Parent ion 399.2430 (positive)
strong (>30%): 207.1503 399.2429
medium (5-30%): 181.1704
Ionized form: [M+H]+
Which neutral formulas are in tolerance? C19H34N4O3S (+1.4 ppm), C21H32F2N2O3 (-6.0 ppm), C16H36Cl2N6O (+7.4 ppm), C17H33F3N4OS (+7.5 ppm); 55 CHNOPSFCl formulas within 10 ppm
Formula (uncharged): C19H34N4O3S
Top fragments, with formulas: 207.1503 C12H19N2O+, 181.1704 C11H21N2+
What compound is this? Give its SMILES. CC(C)CCn1ncc(C(=O)NCC2CCN(S(C)(=O)=O)CC2)c1C(C)C
Which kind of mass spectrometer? Bruker timsTOF Pro 2
Energy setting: 20 eV
CCS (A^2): 198.1
